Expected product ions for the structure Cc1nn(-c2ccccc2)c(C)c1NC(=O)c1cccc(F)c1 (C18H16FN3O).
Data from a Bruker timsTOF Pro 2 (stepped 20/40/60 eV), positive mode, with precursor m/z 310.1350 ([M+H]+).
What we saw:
big peaks, >30%	95.0299 [C6H4F+],123.0249 [C7H4FO+],310.1356 [C18H17FN3O+]
mid-size peaks, 5-30%	75.0232 [C6H3+],77.0389 [C6H5+],118.0660,130.0658,171.0923,292.1248 [C18H15FN3+]
small peaks, <5%	74.0154,144.0813,145.0784,186.1029 [C11H12N3+],187.1104
